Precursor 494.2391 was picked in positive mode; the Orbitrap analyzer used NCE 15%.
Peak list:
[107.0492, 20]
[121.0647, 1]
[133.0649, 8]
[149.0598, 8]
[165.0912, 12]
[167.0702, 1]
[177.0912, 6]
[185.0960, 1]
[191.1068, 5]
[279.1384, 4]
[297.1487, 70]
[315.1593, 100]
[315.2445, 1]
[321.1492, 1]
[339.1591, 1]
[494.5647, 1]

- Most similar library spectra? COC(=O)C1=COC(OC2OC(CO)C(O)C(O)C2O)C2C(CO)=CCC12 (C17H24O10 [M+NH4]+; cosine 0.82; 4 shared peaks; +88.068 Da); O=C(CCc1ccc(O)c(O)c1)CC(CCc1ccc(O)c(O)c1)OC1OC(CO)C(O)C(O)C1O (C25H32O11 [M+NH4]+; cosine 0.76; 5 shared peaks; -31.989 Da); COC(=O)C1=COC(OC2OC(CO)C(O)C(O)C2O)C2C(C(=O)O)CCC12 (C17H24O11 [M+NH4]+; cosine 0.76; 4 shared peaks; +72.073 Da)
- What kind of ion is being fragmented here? [M+NH4]+
- Formula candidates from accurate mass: C21H43Cl2O3PS (+1.1 ppm), C25H32O9 (+1.3 ppm), C15H34Cl2N8O5 (+4.9 ppm); 122 CHNOPSFCl formulas within 5 ppm
- What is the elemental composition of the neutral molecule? C25H32O9
- Class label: Phenylpropanoids and polyketides > Diarylheptanoids > Linear diarylheptanoids
- NP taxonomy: Shikimates and Phenylpropanoids / Diarylheptanoids / Linear diarylheptanoids
- Candidate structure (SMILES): O=C(CCc1ccc(O)cc1)CC(CCc1ccc(O)cc1)OC1OC(CO)C(O)C(O)C1O
- Name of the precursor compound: 1,7-bis(4-hydroxyphenyl)-5-[(2R,3R,4S,5S,6R)-3,4,5-trihydroxy-6-(hydroxymethyl)oxan-2-yl]oxyheptan-3-one
- List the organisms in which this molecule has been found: Betula platyphylla, Betula pendula and 12 more
